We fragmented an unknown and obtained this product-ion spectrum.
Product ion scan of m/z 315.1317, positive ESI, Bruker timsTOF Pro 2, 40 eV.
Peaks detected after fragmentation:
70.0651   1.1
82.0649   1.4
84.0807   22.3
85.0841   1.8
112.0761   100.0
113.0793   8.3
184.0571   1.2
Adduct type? [M+H]+
Which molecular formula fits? C15H17F3N2O2
functional_groups: amide; lactam; benzene ring; trifluoromethyl
Report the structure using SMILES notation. Cc1c(NC(=O)C2CCCC(=O)N2C)cccc1C(F)(F)F
